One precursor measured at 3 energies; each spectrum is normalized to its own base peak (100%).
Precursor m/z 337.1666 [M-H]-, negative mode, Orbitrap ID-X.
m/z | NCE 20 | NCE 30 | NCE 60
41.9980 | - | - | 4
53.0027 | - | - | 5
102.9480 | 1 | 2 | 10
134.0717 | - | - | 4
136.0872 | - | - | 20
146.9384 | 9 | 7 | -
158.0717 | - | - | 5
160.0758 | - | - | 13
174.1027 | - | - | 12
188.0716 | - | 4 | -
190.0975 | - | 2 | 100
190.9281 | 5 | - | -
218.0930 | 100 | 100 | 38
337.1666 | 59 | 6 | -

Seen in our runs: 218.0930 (C11H12N3O2-) tops the low-energy scan, 190.0975 (C10H12N3O-) tops the high-energy scan.
fragments	218.0930 C11H12N3O2-; 190.0975 C10H12N3O-; 174.1027 C10H12N3-; 160.0758 C10H10NO-; 136.0872 C7H10N3-
formula	C19H22N4O2
smiles	Cc1ccc(N2CC(C(=O)Nc3c4c(nn3C)CCC4)CC2=O)cc1
